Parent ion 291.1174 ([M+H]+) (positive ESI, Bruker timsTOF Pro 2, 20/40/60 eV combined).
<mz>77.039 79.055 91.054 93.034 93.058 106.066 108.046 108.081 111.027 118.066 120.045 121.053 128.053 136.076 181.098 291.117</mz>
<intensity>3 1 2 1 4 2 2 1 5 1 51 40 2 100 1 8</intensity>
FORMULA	C15H18N2O2S
SMILES	COc1ccccc1NCC(=O)NCCc1cccs1
NAME	2-[(2-methoxyphenyl)amino]-N-[2-(thiophen-2-yl)ethyl]acetamide
